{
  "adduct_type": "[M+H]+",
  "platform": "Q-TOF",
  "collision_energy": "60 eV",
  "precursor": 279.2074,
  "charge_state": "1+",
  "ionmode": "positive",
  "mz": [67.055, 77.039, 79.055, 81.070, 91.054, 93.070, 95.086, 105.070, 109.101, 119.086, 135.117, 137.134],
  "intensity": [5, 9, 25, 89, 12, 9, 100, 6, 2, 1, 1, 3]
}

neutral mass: 278.1994
precursor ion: C16H27N2O2+
fragments: 95.086 C7H11+; 81.070 C6H9+; 79.055 C6H7+
formula: C16H26N2O2
rdbe: 5
groups: amide; lactam
smiles: CC1C(=O)N(C)CN1C(=O)C1CCC2CCCCC2C1
